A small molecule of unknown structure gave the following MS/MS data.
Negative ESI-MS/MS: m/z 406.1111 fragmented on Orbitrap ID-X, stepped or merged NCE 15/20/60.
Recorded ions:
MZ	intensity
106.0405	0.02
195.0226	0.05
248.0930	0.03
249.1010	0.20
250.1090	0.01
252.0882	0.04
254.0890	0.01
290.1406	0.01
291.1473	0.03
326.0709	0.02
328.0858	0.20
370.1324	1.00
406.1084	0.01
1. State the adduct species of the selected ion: [M+Cl]-
2. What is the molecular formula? C18H21N5O2S
3. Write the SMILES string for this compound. Cc1ncc(-c2ccnc(Nc3ccc(S(C)(=O)=O)cc3)n2)n1C(C)C
